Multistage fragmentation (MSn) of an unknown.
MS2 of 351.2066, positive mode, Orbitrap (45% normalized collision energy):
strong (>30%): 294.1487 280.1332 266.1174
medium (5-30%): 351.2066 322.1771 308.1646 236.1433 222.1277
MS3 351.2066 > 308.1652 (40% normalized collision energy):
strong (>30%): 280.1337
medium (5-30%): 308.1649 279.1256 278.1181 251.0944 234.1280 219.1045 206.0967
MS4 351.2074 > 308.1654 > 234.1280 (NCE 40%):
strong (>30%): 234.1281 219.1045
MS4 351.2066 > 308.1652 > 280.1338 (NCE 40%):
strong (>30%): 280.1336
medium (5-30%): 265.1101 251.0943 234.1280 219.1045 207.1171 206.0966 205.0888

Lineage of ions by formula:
C22H27N2O2+ -(C2H5N)-> C20H22NO2+ -(C3H6O2)-> C17H16N+
C22H27N2O2+ -(C2H5N)-> C20H22NO2+ -(C2H4)-> C18H18NO2+
{"adduct": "[M+H]+", "formula": "C22H26N2O2", "np_class": "Alkaloids / Tryptophan alkaloids", "name": "vinpocetine", "smiles": "CCOC(=O)C1=CC2(CC)CCCN3CCc4c(n1c1ccccc41)C32"}
